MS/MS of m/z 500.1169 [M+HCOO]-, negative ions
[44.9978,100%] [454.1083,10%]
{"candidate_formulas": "C12H27Cl2N5O9 (+0.3 ppm), C22H22ClN5O2S (+0.9 ppm), C21H24Cl2F5N (-4.2 ppm), C17H22FN7O3S2 (-5.0 ppm); 143 CHNOPSFCl formulas within 5 ppm", "formula": "C22H22ClN5O2S", "class": "Organoheterocyclic compounds > Thienodiazepines", "smiles": "Cc1nnc2n1-c1sc(CCC(=O)N3CCOCC3)cc1C(c1ccccc1Cl)=NC2", "name": "Apafant", "instrument": "Orbitrap ID-X", "collision_energy": "merged NCE 15/20/60"}
